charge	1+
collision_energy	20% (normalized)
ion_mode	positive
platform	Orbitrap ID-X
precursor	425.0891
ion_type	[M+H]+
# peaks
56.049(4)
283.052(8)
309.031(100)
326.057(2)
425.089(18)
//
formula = C18H15F3N4O3S
smiles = Cc1nn(-c2cccc(C(F)(F)F)c2)c2sc(C(=O)NCC3CNC(=O)O3)cc12
